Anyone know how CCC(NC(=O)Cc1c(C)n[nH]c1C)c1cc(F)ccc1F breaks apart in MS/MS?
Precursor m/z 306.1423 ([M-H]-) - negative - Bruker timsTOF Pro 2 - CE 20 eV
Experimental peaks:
Intense, 30-100% at m/z 306.143 [C16H18F2N3O-].
Moderate, 5-30% at m/z 134.071 [C7H8N3-]; 177.060 [C10H8FNO-]; 192.113 [C10H14N3O-].
Faint, 0-5% at m/z 94.057; 109.078 [C6H9N2-]; 113.021 [C6H3F2-]; 286.134 [C16H17FN3O-].
